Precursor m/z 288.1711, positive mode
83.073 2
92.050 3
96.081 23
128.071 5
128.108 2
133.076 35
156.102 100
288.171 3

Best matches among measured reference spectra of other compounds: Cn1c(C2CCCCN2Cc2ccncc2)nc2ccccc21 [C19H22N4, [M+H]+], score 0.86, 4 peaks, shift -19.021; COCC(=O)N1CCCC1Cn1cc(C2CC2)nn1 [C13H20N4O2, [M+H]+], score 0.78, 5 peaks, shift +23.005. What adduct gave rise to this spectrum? [M+H]+. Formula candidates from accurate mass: C8H23ClFN7O (+0.6 ppm), C16H21N3O2 (+1.6 ppm), C14H26NO3P (-4.2 ppm), C11H21F4N3O (+6.1 ppm); 13 CHNOPSFCl formulas within 10 ppm. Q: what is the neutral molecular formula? C16H21N3O2. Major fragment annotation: 156.102 C8H14NO2+; 133.076 C8H9N2+; 128.071 C6H10NO2+; 96.081 C6H10N+; 92.050 C6H6N+. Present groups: ester; methoxy; tertiary amine; benzene ring; piperidine; imidazole. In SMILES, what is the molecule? COC(=O)CN1CCCCC1c1nc2ccccc2n1C. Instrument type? Bruker timsTOF Pro 2. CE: 20/40/60 eV combined. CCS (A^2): 165.9.
